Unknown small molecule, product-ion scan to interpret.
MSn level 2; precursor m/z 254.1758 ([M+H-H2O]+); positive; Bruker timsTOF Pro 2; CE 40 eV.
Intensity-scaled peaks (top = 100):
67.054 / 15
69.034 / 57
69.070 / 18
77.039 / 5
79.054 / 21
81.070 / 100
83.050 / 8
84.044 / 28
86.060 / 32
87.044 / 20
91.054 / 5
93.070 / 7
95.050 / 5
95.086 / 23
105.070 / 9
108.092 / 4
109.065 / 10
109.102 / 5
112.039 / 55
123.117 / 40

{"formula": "C14H25NO4", "smiles": "CCC(C)C(NC(=O)COC1CCCCC1)C(=O)O", "name": "2-[2-(cyclohexyloxy)acetamido]-3-methylpentanoic acid"}
